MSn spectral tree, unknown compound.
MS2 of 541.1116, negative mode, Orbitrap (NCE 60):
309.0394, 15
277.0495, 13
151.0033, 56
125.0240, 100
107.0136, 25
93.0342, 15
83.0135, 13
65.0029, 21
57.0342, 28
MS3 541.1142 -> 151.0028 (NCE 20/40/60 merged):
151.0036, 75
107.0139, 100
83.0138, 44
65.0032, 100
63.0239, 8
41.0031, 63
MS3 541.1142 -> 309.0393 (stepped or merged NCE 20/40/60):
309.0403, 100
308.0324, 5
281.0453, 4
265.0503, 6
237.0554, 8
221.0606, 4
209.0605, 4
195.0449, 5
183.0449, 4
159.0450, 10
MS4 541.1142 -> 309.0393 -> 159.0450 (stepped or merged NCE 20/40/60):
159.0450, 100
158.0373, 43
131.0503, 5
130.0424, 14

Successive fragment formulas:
C30H21O10- -(C23H18O6)-> C7H3O4-
C30H21O10- -(C13H12O4)-> C17H9O6- -(C7H2O4)-> C10H7O2-
1. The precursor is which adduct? [M-H]-
2. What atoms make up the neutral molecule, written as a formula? C30H22O10
3. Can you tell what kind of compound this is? Phenylpropanoids and polyketides > Flavonoids > Biflavonoids and polyflavonoids
4. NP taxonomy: Shikimates and Phenylpropanoids; Flavonoids
5. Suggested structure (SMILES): O=C1c2c(O)cc(O)cc2OC(c2ccc(O)cc2)C1C1C(=O)c2c(O)cc(O)cc2OC1c1ccc(O)cc1
6. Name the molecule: Chamaejasmine
